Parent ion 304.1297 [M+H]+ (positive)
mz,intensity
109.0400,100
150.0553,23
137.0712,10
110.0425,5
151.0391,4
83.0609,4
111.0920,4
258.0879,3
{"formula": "C15H17N3O4", "fragments": "151.0391 C8H7O3+, 150.0553 C8H8NO2+, 137.0712 C7H9N2O+, 109.0400 C5H5N2O+, 83.0609 C4H7N2+", "name": "4-(1-ethyl-3-methyl-1H-pyrazole-5-amido)-2-methoxybenzoic acid", "smiles": "CCn1nc(C)cc1C(=O)Nc1ccc(C(=O)O)c(OC)c1", "instrument": "Bruker timsTOF Pro 2", "collision_energy": "40 eV", "ccs": "180.2"}
